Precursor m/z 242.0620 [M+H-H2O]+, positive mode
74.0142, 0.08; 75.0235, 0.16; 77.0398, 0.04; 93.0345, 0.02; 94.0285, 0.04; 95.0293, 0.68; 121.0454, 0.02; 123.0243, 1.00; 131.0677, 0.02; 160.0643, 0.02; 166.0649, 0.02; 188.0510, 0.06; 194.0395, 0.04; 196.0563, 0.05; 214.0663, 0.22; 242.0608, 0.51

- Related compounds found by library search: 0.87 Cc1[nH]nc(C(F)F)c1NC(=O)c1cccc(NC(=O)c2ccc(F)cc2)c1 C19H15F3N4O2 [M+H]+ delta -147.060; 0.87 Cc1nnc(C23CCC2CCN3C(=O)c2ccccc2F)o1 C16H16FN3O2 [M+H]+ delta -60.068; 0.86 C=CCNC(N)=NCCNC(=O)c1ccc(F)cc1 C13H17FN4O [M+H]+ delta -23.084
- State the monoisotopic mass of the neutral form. 259.0645
- Candidate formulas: C7H16ClFN3O2P (+0.1 ppm), C14H10FNO3 (+3.2 ppm), C6H14FN3O5S (+5.7 ppm), C12H7F2N5 (-6.4 ppm), C8H11FN5O2P (+7.1 ppm); 29 CHNOPSFCl formulas within 10 ppm
- Which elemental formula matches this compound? C14H10FNO3
- Looking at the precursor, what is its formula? C14H9FNO2+
- Major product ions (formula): 214.0663 C13H9FNO+; 196.0563 C13H7FN+; 194.0395 C13H5FN+; 123.0243 C7H4FO+; 95.0293 C6H4F+; 74.0142 C6H2+
- What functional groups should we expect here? carboxylic acid; amide; benzene ring; aryl fluoride
- Compound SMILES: O=C(O)c1cccc(NC(=O)c2ccc(F)cc2)c1
- Molecule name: 3-(4-fluorobenzamido)benzoic acid
- Instrument: Bruker timsTOF Pro 2
- Energy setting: stepped 20/40/60 eV
- CCS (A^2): 152.8
